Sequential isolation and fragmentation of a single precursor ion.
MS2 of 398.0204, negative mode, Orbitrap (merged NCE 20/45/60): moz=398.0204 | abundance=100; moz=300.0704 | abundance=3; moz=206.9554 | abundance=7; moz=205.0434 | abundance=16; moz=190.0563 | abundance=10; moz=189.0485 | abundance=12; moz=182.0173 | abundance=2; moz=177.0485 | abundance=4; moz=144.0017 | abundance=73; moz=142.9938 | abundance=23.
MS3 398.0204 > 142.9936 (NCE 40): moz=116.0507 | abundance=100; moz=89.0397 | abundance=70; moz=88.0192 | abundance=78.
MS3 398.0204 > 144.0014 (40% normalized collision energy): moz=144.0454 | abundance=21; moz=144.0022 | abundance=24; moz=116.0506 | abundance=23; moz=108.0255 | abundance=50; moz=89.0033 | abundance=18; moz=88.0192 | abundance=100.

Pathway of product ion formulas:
C16H14ClFN3O2S2- -(C10H10N2O2S2)-> C6H4ClFN-
Adduct	[M-H]-
Formula	C16H15ClFN3O2S2
Smiles	Cc1cc(-c2c(C)sc(C)c2S(=O)(=O)Nc2ccc(F)c(Cl)c2)n[nH]1
